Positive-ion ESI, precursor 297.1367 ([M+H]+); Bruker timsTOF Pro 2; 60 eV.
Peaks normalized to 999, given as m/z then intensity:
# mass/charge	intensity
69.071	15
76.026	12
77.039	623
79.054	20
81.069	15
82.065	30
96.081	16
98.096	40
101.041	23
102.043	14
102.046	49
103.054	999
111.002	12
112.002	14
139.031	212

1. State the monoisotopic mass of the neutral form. 296.1292
2. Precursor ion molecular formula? C15H22ClN2O2+
3. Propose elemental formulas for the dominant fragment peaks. 139.031 C8H8Cl+, 103.054 C8H7+, 102.046 C8H6+, 98.096 C6H12N+, 77.039 C6H5+
4. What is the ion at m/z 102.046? C8H6+
5. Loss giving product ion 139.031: C7H14N2O2
6. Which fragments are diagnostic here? 77.039 = phenyl
7. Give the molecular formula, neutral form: C15H21ClN2O2
8. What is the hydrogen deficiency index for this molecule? 6
9. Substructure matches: alcohol, urea, benzene ring, piperidine, aryl chloride
10. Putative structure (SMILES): CC1(O)CCN(C(=O)NC(C)c2cccc(Cl)c2)CC1
